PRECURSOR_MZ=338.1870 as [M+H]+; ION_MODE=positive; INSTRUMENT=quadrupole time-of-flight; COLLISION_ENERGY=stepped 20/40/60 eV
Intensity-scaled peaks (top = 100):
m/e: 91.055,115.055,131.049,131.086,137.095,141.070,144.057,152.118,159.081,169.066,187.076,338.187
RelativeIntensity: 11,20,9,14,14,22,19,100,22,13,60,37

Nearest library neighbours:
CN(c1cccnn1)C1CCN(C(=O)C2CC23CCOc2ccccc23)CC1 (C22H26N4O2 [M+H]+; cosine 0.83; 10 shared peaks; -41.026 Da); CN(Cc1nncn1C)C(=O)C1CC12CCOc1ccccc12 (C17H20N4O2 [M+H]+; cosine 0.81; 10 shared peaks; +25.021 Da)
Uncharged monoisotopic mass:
337.1790
What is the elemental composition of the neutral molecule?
C20H23N3O2
Hydrogen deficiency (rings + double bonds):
11
Any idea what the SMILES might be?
c12ccccc1C1(CCO2)CC1C(=O)N(C)c1cccnc1N(C)C
